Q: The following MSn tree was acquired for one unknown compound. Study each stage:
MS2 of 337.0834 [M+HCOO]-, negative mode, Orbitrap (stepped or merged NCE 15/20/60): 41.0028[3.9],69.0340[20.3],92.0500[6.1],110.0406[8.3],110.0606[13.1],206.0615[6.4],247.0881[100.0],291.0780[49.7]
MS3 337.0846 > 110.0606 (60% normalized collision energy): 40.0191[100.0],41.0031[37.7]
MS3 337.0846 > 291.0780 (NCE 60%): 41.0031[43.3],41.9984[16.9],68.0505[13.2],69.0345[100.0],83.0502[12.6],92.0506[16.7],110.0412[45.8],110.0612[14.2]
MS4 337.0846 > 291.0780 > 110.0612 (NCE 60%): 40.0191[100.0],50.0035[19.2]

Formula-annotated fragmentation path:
C15H14FN2O6- -(C9H6FNO5)-> C6H8NO-
C15H14FN2O6- -(CH2O2)-> C14H12FN2O4- -(C8H4FNO3)-> C6H8NO-
FORMULA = C14H13FN2O4
SMILES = Cc1noc(C)c1CC(=O)Nc1ccc(F)c(C(=O)O)c1
